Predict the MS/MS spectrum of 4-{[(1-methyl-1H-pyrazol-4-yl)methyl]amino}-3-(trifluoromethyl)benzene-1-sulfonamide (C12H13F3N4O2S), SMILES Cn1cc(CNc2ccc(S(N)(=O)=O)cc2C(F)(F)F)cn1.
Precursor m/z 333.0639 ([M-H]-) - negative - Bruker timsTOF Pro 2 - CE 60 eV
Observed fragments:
87.0115;17, 114.0217;13, 133.0203;32, 134.0284;100, 154.0343;22
166.0406;25, 179.0484;12, 198.9989;12 <C7H4FN2O2S->
Ion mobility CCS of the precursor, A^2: 173.8
